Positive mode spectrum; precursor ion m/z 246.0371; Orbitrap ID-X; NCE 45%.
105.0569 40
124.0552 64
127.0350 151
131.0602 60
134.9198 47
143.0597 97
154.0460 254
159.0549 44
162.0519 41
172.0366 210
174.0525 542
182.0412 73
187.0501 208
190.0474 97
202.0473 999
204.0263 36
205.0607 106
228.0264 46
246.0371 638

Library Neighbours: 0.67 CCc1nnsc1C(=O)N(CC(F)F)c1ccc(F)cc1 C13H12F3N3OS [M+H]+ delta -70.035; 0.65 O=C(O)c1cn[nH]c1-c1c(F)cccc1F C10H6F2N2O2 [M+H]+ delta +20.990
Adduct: [M+H]+
Candidate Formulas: C8H8F5NS (+0.3 ppm), C8H3N7O3 (+0.4 ppm), C10H6F3NO3 (-0.6 ppm), C8H11N3O2S2 (+2.3 ppm), C5H12FN3O3S2 (-2.4 ppm); 14 CHNOPSFCl formulas within 5 ppm
Formula: C10H6F3NO3
Fragments: 202.0473 C9H7F3NO+; 182.0412 C9H6F2NO+; 174.0525 C8H7F3N+; 172.0366 C8H5F3N+; 154.0460 C8H6F2N+
Smiles: Cc1cc(C(F)(F)F)c2cc(C(=O)O)oc2n1
